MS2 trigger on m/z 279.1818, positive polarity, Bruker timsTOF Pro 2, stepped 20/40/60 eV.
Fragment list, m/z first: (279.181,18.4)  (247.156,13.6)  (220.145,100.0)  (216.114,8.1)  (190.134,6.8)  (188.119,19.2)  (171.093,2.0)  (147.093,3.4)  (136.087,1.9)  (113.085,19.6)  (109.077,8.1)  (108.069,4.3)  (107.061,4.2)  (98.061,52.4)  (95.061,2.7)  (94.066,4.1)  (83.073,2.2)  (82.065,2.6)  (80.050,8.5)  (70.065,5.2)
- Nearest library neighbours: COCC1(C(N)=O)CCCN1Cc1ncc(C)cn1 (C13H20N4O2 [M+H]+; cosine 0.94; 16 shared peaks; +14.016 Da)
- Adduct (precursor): [M+H]+
- What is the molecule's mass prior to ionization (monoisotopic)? 278.1743
- Formulas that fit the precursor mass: C14H22N4O2 (+0.9 ppm), C11H23FN4O3 (-3.2 ppm), C13H27ClN2O2 (-5.7 ppm), C13H26O6 (+5.7 ppm), C12H21F3N4 (+9.7 ppm); 8 CHNOPSFCl formulas within 10 ppm
- Top-ranked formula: C14H22N4O2
- Any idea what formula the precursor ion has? C14H23N4O2+
- Parent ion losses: CH4O (methanol) to 247.156
- 2D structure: CNC(=O)C1(COC)CCCN1Cc1ncc(C)cn1
